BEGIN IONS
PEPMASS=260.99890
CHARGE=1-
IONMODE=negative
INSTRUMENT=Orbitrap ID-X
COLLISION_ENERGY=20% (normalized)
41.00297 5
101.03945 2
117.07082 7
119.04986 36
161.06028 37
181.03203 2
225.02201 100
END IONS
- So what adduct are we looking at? [M+Cl]-
- Fragment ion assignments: 225.02201 C10H9O4S-, 161.06028 C10H9O2-, 119.04986 C8H7O-
- m/z 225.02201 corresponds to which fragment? C10H9O4S-
- Candidate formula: C10H10O4S
- Deduced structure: O=C(O)CC1CS(=O)(=O)c2ccccc21
